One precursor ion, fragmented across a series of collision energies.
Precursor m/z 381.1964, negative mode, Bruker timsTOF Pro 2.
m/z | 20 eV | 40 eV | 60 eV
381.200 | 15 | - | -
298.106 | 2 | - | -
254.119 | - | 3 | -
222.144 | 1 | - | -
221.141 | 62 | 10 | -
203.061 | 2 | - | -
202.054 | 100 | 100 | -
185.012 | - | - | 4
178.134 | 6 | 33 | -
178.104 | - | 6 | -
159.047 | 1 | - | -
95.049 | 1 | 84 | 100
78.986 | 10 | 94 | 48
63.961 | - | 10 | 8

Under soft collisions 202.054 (C8H12NO3S-) leads; under hard collisions 95.049 (C6H7O-) leads.
Adduct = [M-H]-
Fragments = 221.141 C11H17N4O-; 202.054 C8H12NO3S-; 178.134 C10H16N3-; 95.049 C6H7O-; 78.986 CH3O2S-; 63.961 O2S-
Formula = C18H30N4O3S
Smiles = c1(NC(=O)NC2CCCCC2S(C)(=O)=O)cc(C)n(C2CCCCC2)n1
